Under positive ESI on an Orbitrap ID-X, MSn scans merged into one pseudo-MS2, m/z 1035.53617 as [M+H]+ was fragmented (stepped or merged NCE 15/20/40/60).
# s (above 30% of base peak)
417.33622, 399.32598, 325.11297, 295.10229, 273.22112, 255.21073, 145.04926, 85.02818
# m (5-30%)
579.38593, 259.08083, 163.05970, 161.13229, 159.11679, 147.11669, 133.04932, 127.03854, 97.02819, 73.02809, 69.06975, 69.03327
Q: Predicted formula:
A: C50H82O22
Q: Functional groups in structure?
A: alcohol, glycoside, steroid-type tetracycle
Q: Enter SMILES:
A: CC1CCC2(OC1)OC1CC3C4CCC5CC(OC6OC(CO)C(OC7OC(COC8OCC(O)C(O)C8O)C(OC8OC(CO)C(O)C(O)C8O)C(O)C7O)C(O)C6O)CCC5(C)C4CCC3(C)C1C2C
